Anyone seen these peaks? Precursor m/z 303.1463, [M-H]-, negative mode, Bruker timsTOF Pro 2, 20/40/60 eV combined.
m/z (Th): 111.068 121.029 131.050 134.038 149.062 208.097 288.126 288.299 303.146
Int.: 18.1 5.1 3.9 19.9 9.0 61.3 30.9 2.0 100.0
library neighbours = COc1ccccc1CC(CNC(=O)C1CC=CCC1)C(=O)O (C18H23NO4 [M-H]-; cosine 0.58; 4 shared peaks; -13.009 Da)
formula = C15H20N4O3
fragments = 208.097 C11H14NO3-, 149.062 C9H9O2-, 111.068 C4H7N4-
smiles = COc1ccc(CCC(=O)NCc2n[nH]c(C)n2)cc1OC
